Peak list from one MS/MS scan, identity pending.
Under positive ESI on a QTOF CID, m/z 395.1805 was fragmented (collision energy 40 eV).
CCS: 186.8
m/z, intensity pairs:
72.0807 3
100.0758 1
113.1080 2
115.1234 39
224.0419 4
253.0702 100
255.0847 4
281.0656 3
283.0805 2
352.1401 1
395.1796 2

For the [M+H]+ case the neutral comes to 395.1805 - 1.0073 = 394.1732 Da.
Against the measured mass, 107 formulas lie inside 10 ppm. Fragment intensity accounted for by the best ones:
C13H27FN8OS2 -0.3 ppm, 100%
C18H21F3N6O +0.8 ppm, 100%
C20H27FN2O3S +1.5 ppm, 100%
C19H26N2O7 -2.0 ppm, 100%
C10H25F3N8O3S +2.5 ppm, 100%
Explained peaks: C18H21F3N6O ties C19H26N2O7. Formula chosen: C18H21F3N6O (+0.8 ppm, RDBE 10).
Explained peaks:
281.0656 C12H8F3N4O+, loss of C6H14N2
255.0847 C11H10F3N4+, loss of C7H12N2O
253.0702 C11H8F3N4+, loss of C7H14N2O
224.0419 C10H5F3N3+, loss of C8H17N3O
115.1234 C6H15N2+, loss of C12H7F3N4O
Q: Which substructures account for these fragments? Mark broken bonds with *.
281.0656 *C(=O)CNc1cc(C(F)(F)F)nc(-c2cccnc2)n1
255.0847 *CNc1cc(C(F)(F)F)nc(-c2cccnc2)n1
253.0702 *CNc1cc(C(F)(F)F)nc(-c2cccnc2)n1
224.0419 *c1cc(C(F)(F)F)nc(-c2cccnc2)n1
Conclusion: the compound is CCN1CCN(C(=O)CNc2cc(C(F)(F)F)nc(-c3cccnc3)n2)CC1, formula C18H21F3N6O.
